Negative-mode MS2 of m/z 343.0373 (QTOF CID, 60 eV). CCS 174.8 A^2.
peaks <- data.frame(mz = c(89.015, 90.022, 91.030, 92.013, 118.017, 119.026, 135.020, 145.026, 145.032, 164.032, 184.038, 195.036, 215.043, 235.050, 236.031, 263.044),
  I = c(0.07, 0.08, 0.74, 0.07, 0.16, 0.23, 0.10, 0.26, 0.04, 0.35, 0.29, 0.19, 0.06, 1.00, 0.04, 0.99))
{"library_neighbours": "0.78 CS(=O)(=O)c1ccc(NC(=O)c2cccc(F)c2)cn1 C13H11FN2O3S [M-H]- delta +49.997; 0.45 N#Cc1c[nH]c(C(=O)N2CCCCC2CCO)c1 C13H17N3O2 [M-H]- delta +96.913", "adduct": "[M-H]-", "neutral_mass": "344.0442", "candidate_formulas": "C14H11F3N2O3S (+1.0 ppm), C11H9F5N2O5 (+4.1 ppm), C16H12N2O5S (-6.2 ppm), C20H9FN2OS (+7.6 ppm); 131 CHNOPSFCl formulas within 10 ppm", "formula": "C14H11F3N2O3S", "smiles": "CS(=O)(=O)c1ccc(NC(=O)c2ccc(C(F)(F)F)cc2)cn1"}
